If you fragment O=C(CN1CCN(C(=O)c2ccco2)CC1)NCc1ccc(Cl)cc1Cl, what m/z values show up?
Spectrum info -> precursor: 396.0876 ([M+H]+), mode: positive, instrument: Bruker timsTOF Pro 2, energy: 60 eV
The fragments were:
{"ms2": [[95.013,100,"C5H3O2+"],[164.071,18,"C9H10NO2+"],[138.056,17,"C7H8NO2+"],[158.977,6,"C7H5Cl2+"],[98.084,5,"C5H10N2+"],[99.092,2,"C5H11N2+"],[193.098,2]]}
